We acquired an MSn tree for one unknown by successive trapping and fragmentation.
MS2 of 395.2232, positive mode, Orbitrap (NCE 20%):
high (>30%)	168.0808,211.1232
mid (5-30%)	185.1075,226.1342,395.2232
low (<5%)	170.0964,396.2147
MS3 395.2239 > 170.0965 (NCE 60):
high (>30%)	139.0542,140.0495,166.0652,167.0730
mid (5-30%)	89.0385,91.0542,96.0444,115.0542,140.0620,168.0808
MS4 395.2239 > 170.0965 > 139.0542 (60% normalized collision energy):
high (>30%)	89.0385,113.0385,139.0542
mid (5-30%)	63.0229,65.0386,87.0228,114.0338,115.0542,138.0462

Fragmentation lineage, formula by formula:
C26H27N4+ -(C14H15N3)-> C12H12N+ -(CH5N)-> C11H7+
Adduct	[M+H]+
Formula	C26H26N4
Smiles	c1ccc(-c2ccc(CNCCNCc3ccc(-c4ccccn4)cc3)cc2)nc1
